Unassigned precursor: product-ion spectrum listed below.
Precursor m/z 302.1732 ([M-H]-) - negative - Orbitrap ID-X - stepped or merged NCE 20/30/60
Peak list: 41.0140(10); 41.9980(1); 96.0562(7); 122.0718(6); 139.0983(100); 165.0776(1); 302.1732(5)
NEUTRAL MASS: 303.1808
PRECURSOR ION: C14H20N7O-
FRAGMENTS: 139.0983 C6H11N4-; 122.0718 C6H8N3-; 96.0562 C4H6N3-; 41.0140 CHN2-
FORMULA: C14H21N7O
RDBE: 8
GROUPS: urea; pyrazole
SMILES: CCc1nc(C(C)NC(=O)NC2CCCc3cn[nH]c32)n[nH]1
